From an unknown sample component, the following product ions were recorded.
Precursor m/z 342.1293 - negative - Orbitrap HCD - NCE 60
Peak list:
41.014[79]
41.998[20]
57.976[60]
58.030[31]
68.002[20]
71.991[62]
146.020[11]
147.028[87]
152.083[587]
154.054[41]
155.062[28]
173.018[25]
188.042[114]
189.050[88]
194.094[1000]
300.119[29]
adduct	[M-H]-
neutral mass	343.1354
precursor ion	C18H20N3O2S-
formula	C18H21N3O2S
smiles	CC(=O)N1CCC(C(=O)Nc2nc(-c3ccccc3C)cs2)CC1
